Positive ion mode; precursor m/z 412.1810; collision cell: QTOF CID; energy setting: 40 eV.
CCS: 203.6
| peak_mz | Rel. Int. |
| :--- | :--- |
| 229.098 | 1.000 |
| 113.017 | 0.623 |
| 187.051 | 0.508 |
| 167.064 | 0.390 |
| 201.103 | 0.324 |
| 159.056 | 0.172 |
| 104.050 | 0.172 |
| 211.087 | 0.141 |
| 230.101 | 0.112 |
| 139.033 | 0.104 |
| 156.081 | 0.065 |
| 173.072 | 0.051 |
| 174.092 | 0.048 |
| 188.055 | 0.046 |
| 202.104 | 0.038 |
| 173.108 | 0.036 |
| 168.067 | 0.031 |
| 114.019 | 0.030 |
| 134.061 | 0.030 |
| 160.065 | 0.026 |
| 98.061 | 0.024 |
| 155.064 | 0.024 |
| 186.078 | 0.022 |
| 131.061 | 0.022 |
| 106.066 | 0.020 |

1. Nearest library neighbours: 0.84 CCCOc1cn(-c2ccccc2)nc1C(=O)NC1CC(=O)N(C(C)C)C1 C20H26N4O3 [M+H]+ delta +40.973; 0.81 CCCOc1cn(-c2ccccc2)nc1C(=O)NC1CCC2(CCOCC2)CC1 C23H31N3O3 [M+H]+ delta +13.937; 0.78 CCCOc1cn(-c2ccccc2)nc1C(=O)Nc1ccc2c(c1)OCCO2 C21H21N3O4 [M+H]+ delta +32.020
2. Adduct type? [M+H]+
3. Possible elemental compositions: C13H27ClFN9OS (+1.3 ppm), C21H25N5O2S (+2.0 ppm), C17H31ClFN3O3S (-5.2 ppm), C12H26ClF4N7O2 (-8.6 ppm), C18H26ClF4N3O (+8.9 ppm); 113 CHNOPSFCl formulas within 10 ppm
4. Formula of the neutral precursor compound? C21H25N5O2S
5. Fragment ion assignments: 229.098 C13H13N2O2+; 201.103 C12H13N2O+; 187.051 C10H7N2O2+; 167.064 C8H11N2S+; 113.017 C4H5N2S+
6. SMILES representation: N1(c2nccs2)CCC(NC(=O)c2nn(-c3ccccc3)cc2OCCC)CC1
